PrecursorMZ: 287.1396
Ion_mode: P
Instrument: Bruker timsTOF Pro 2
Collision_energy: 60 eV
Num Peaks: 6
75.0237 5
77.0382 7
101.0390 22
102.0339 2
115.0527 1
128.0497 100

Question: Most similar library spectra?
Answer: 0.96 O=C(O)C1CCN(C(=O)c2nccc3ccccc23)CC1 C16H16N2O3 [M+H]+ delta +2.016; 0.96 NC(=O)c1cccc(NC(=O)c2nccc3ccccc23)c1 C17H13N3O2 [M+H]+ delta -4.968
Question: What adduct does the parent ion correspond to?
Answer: [M+H]+
Question: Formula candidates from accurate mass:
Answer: C16H18N2O3 (+2.0 ppm), C14H20F2N2S (+2.8 ppm), C11H24FO5P (-7.7 ppm); 31 CHNOPSFCl formulas within 10 ppm
Question: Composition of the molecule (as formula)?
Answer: C16H18N2O3
Question: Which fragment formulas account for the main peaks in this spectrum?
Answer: 128.0497 C9H6N+, 77.0382 C6H5+
Question: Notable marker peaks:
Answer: 77.0382 = phenyl
Question: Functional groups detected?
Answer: amide, alcohol, benzene ring, pyridine
Question: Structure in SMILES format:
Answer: O=C(NCC1(O)CCOCC1)c1nccc2ccccc12
Question: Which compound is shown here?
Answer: N-[(4-hydroxyoxan-4-yl)methyl]isoquinoline-1-carboxamide
